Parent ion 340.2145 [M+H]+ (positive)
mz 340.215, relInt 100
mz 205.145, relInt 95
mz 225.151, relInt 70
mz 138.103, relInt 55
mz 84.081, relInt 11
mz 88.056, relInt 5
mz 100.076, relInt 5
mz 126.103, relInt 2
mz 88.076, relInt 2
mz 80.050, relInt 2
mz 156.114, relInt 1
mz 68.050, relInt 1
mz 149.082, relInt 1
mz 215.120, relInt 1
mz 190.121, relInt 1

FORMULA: C16H26FN5O2
GROUPS: amide, tertiary amine, morpholine, pyrrolidine
SMILES: CC(C)(C)c1nc(CN2CC(F)CC2C(=O)N2CCOCC2)n[nH]1
INSTRUMENT: Bruker timsTOF Pro 2
COLLISION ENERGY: stepped 20/40/60 eV
CCS: 182.2
